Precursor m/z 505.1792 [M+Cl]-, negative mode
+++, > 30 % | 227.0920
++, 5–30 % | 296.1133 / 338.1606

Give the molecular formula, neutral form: C23H30N6O3S
Tentative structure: c1c(C(=O)NC2CCCC2)ccc2c(=O)n(CCC)c3nnc(SCC(=O)NC(C)C)n3c12
Instrument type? Orbitrap ID-X
CE: NCE 60%
